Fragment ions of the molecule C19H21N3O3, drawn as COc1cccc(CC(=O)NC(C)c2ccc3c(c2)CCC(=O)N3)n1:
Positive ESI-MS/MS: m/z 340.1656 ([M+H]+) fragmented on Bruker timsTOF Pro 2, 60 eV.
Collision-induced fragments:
m/e: 174.0916; 132.0812; 146.0974; 118.0656; 117.0584; 131.0732; 120.0812; 122.0602; 128.0511; 146.0603; 130.0660; 129.0700; 144.0814; 119.0738; 91.0549; 103.0545
height: 1000; 569; 518; 303; 290; 279; 202; 201; 200; 191; 188; 148; 121; 118; 107; 73
assignment: C11H12NO+; C9H10N+; C10H12N+; C8H8N+; C8H7N+; C9H9N+; C8H10N+; C7H8NO+; C9H6N+; C9H8NO+; C9H8N+; C10H9+; C10H10N+; C8H9N+; C7H7+; C8H7+
